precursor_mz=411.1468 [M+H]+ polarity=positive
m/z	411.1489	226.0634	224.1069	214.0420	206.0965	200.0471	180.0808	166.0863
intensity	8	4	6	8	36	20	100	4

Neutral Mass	410.1397
Candidate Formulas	C23H23ClN2O3 (-0.5 ppm), C13H29ClF2N4O2S2 (+1.6 ppm), C11H17F3N10O4 (+2.2 ppm); 92 CHNOPSFCl formulas within 5 ppm
Formula	C23H23ClN2O3
Rdbe	13
Smiles	COc1cc(NCC(O)Cn2c3ccccc3c3ccccc32)c(OC)cc1Cl
Instrument	Orbitrap ID-X
Collision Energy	NCE 30%
